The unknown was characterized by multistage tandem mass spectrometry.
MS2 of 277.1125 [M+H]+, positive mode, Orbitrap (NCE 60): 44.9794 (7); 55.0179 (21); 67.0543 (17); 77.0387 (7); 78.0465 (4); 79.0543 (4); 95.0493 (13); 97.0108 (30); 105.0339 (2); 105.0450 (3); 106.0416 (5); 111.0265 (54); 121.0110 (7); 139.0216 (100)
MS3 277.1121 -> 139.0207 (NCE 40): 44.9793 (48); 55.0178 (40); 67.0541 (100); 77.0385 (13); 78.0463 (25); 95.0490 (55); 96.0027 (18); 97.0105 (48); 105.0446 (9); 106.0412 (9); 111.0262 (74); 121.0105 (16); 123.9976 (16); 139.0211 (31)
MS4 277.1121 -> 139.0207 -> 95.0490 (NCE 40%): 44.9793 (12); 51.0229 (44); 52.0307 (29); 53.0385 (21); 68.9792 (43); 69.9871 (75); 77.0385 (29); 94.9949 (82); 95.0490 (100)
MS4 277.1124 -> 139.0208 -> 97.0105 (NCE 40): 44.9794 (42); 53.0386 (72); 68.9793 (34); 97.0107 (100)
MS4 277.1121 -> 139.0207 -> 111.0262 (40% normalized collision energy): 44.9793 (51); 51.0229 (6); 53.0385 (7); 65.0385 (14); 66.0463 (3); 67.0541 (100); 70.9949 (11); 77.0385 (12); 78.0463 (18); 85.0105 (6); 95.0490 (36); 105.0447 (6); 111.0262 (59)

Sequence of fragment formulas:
C13H17N4OS+ -(C6H10N4)-> C7H7OS+ -(CS)-> C6H7O+
C13H17N4OS+ -(C6H10N4)-> C7H7OS+ -(C2H2O)-> C5H5S+
C13H17N4OS+ -(C6H10N4)-> C7H7OS+ -(CO)-> C6H7S+
MolecularFormula: C13H16N4OS
Suggested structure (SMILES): CCc1ccsc1C(=O)Nc1nnc(C)n1C1CC1
